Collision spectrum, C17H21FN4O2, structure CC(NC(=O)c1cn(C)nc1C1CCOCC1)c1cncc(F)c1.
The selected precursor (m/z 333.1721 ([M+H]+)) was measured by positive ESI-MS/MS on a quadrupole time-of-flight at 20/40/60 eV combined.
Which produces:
peak_list = {193.099: (1.00, "C10H13N2O2+"), 147.093: 0.33, 124.057: (0.29, "C7H7FN+"), 333.172: (0.23, "C17H22FN4O2+"), 165.104: 0.14, 175.088: 0.12, 192.114: 0.10, 106.066: 0.08, 149.072: 0.07, 163.088: 0.07, 132.069: 0.06, 137.109: 0.06}
Collision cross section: 175.0
